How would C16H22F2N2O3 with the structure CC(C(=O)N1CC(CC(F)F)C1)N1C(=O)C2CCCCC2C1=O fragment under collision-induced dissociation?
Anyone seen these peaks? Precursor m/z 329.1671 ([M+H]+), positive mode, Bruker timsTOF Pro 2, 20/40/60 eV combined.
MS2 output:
# INTENSE (> 30 %)
180.102 329.168 [C16H23F2N2O3+]
# MODERATE (5–30 %)
70.030 [C3H4NO+] 81.071 [C6H9+] 109.102 122.078 [C5H10F2N+] 208.097 [C11H14NO3+]
# FAINT (≤ 5 %)
109.065 124.113 [C8H14N+] 152.108
Collision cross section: 175.1
